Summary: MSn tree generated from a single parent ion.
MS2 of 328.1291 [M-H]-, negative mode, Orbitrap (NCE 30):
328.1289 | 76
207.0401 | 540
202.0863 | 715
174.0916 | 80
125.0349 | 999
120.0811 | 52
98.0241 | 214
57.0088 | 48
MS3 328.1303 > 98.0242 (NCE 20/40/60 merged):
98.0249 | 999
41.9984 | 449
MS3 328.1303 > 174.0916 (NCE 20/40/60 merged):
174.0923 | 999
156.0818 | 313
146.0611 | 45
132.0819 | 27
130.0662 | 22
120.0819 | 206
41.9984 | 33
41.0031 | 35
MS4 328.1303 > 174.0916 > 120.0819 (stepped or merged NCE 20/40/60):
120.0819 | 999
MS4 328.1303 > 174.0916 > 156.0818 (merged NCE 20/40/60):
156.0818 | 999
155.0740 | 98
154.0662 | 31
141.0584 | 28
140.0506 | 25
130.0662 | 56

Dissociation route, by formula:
C17H18N3O4- -(C13H14N2O2)-> C4H4NO2-
C17H18N3O4- -(C6H6N2O3)-> C11H12NO- -(C3H2O)-> C8H10N-
C17H18N3O4- -(C6H6N2O3)-> C11H12NO- -(H2O)-> C11H10N-
Question: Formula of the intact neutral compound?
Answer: C17H19N3O4
Question: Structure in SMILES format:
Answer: Cc1ccc(NC(=O)CCC(=O)NNC(=O)c2ccco2)c(C)c1
